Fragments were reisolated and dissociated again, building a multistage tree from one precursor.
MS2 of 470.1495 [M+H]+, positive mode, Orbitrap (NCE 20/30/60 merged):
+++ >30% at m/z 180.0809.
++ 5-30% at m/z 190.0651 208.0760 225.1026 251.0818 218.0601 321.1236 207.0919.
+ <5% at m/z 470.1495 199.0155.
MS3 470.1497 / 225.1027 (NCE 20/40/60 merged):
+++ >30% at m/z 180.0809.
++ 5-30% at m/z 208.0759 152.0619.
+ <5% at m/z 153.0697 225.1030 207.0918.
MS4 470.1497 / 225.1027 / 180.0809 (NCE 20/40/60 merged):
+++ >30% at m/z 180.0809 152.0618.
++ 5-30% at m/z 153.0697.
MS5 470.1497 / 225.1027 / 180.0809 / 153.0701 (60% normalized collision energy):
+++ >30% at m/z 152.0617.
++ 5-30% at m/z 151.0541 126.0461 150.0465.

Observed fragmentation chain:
C22H21F5N3O3+, minus C8H8F5NO2 gives C14H13N2O+, minus CH3NO gives C13H10N+, minus CHN gives C12H9+
1. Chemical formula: C22H20F5N3O3
2. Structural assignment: CC(C)(C(=O)NCC(F)(F)C(F)(F)F)C(=O)NC1C(=O)Nc2ccccc2-c2ccccc21
